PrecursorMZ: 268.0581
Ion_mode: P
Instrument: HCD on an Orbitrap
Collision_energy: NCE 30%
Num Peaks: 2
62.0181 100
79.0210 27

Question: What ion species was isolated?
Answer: [M+Na]+
Question: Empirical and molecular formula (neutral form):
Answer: C13H11NO4
Question: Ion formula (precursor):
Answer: C13H11NNaO4+
